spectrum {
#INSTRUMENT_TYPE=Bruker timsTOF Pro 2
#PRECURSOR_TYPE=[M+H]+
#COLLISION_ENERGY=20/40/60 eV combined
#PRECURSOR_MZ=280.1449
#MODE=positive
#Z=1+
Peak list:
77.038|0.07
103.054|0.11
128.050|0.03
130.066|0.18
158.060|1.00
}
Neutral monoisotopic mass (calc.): 279.1372. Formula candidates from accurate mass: C17H17N3O (+1.7 ppm), C9H18F5N3O (+2.2 ppm), C13H23ClFNO2 (-9.0 ppm); 15 CHNOPSFCl formulas within 10 ppm. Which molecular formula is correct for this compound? C17H17N3O. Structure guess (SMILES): CC(NC(=O)c1cn(C)c2ccccc12)c1ccccn1.
